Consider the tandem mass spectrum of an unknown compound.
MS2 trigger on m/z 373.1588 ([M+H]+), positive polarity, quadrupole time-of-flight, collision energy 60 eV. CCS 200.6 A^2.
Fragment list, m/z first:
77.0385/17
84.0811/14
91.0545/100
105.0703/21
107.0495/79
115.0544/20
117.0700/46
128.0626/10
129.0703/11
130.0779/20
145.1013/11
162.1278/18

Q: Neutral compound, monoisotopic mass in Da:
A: 372.1508
Q: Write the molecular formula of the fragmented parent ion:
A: C20H25N2O3S+
Q: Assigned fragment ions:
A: 162.1278 C11H16N+; 130.0779 C10H10+; 117.0700 C9H9+; 115.0544 C9H7+; 105.0703 C8H9+; 91.0545 C7H7+; 84.0811 C5H10N+; 77.0385 C6H5+
Q: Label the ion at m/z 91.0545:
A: C7H7+
Q: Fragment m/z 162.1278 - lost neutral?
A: C9H9NO3S
Q: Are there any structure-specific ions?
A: 91.0545 = benzyl/tropylium; 84.0811 = tetrahydropyridinium (piperidine type); 77.0385 = phenyl
Q: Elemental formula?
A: C20H24N2O3S
Q: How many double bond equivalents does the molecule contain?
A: 10
Q: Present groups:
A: sulfone; urea; benzene ring; piperidine
Q: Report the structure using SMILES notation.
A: CS(=O)(=O)c1ccc(CNC(=O)N2CCC(c3ccccc3)CC2)cc1
Q: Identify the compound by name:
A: N-[(4-methanesulfonylphenyl)methyl]-4-phenylpiperidine-1-carboxamide
